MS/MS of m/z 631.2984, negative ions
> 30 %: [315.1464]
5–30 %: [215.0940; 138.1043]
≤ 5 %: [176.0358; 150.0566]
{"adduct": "[2M-H]-", "neutral_mass": "316.1535", "formula": "C16H20N4O3", "fragments": "315.1464 C16H19N4O3-, 215.0940 C11H11N4O-, 176.0358 C9H6NO3-, 138.1043 C7H12N3-", "smiles": "CC(C)Cn1cc(NC(=O)NCc2ccc(C(=O)O)cc2)cn1", "name": "4-[({[1-(2-methylpropyl)-1H-pyrazol-4-yl]carbamoyl}amino)methyl]benzoic acid", "instrument": "Bruker timsTOF Pro 2", "collision_energy": "40 eV", "ccs": "240.6"}
